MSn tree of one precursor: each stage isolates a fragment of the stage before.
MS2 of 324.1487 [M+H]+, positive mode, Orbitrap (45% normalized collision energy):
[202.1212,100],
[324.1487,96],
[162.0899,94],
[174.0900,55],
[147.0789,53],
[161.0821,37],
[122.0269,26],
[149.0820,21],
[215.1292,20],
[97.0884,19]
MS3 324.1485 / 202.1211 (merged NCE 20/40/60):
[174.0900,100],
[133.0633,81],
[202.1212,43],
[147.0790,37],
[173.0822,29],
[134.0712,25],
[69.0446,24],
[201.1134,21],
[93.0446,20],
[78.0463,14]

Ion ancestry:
C14H22N5O2S+, minus C3H8NO2S gives C11H14N4+
FORMULA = C14H21N5O2S
SMILES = Cc1cc(N2CCCC(N(C)S(C)(=O)=O)C2)n2nccc2n1
